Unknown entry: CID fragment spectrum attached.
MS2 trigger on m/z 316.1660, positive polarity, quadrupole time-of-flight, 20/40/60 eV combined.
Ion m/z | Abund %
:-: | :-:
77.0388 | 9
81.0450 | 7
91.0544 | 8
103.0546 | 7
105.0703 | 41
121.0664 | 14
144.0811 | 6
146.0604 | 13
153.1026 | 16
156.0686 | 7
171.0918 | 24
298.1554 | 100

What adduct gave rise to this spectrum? [M+H]+
Characteristic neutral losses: H2O (water) to 298.1554
Which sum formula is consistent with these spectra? C17H21N3O3
Annotated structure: O=C(NCc1cccc(CO)c1)C1CCCOC1c1cn[nH]c1
